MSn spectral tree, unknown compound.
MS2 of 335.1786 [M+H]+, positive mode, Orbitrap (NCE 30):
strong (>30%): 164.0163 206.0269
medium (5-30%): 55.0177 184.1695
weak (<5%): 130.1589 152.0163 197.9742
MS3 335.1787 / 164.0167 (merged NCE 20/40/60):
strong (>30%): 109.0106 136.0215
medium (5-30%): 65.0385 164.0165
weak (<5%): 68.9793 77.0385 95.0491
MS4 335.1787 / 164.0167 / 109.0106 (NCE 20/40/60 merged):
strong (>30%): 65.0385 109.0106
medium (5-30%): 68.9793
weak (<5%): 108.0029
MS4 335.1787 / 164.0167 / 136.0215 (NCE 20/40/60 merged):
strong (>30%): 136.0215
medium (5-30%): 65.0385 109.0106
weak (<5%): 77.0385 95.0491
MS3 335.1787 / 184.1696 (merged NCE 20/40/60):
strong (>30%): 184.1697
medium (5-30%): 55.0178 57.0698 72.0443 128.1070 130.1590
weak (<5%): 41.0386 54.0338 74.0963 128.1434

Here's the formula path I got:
C18H27N2O2S+, minus C10H21NO gives C8H6NOS+, minus C2HNO gives C6H5S+
C18H27N2O2S+, minus C10H21NO gives C8H6NOS+, minus CO gives C7H6NS+
C18H27N2O2S+, minus C7H5NOS gives C11H22NO+
1. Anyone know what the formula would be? C18H26N2O2S
2. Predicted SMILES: CCCCN(CCCC)C(=O)CCn1c(=O)sc2ccccc21
